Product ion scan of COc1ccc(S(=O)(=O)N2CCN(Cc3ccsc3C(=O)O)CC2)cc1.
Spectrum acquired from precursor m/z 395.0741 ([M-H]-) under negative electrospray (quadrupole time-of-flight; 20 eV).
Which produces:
351.0853=100 (C16H19N2O3S2-),
171.0122=46 (C7H7O3S-),
319.0597=15 (C15H15N2O2S2-),
395.0759=8 (C17H19N2O5S2-),
321.0750=6 (C15H17N2O2S2-),
245.0428=2
Ion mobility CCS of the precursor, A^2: 181.3
